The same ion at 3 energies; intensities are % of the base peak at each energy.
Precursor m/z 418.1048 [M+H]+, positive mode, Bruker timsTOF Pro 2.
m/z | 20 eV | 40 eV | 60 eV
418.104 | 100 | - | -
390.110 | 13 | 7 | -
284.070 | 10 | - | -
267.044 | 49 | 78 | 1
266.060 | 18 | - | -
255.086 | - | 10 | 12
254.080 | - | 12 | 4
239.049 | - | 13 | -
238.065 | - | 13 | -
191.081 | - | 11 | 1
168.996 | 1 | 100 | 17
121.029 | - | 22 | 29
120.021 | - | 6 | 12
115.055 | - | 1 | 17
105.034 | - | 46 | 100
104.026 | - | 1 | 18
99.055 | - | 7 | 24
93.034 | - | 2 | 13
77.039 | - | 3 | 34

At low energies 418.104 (C17H19F3N3O4S+) dominates the spectrum; 105.034 (C7H5O+) does so at high energies.
Q: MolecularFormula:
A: C17H18F3N3O4S
Q: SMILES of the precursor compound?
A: C#CCC(CC(F)(F)F)NC(=O)c1cccc(S(=O)(=O)N2CCNC(=O)C2)c1
